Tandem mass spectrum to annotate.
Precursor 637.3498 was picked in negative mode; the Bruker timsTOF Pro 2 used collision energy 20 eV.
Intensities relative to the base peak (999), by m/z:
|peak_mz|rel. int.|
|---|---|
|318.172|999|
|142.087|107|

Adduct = [2M-H]-
Formula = C18H25NO4
Smiles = CCC(CNC(=O)C1CCOC(C)C1)(C(=O)O)c1ccccc1
